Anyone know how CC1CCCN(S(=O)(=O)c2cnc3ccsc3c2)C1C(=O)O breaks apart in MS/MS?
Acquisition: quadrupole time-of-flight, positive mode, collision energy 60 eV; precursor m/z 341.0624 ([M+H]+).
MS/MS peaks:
m/z                   Relative intensity    Ion
92.0495               74
96.0811               95                    C6H10N+
98.0969               62                    C6H12N+
109.0106              56
123.0139              59
124.0219              118
134.0064              221                   C7H4NS+
135.0142              1000                  C7H5NS+
Collision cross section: 173.9
